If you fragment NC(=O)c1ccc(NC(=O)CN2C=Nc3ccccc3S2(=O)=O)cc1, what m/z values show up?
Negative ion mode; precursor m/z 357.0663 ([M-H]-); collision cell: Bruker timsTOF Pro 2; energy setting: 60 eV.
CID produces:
77.0399 / 3 <C6H5->, 92.0508 / 3 <C6H6N->, 117.0465 / 63 <C7H5N2->, 142.0405 / 4 <C8H4N3->, 160.0510 / 4 <C8H6N3O->, 181.0078 / 100 <C7H5N2O2S->
Collision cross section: 185.4
